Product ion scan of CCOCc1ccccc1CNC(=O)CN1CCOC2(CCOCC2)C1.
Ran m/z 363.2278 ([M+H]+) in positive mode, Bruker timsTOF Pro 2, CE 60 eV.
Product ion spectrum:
>30%: [97.0650, 105.0701, 125.0837, 132.0809, 170.1181]
5-30%: [67.0544, 77.0388, 79.0543, 93.0702, 118.0651, 120.0809, 140.1072]
